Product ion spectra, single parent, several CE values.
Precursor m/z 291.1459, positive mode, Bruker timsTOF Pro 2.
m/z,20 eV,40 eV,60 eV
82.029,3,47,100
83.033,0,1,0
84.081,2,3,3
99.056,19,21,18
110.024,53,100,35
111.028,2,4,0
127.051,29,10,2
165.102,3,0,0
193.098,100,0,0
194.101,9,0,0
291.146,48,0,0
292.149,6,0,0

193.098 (C10H13N2O2+) is most intense at low collision energy but is overtaken by 82.029 (C4H4NO+) at high collision energy.
{"adduct": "[M+H]+", "formula": "C14H18N4O3", "smiles": "Cc1ncoc1C(=O)NC1CCCC1Oc1cnn(C)c1"}
